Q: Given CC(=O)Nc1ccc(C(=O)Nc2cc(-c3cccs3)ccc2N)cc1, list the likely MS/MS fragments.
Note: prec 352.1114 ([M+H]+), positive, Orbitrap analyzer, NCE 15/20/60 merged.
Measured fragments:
major, above 30% of base peak: 120.0443 / 162.0551. moderate, 5-30%: 121.0283. minor, below 5%: 92.0493 / 352.1115.
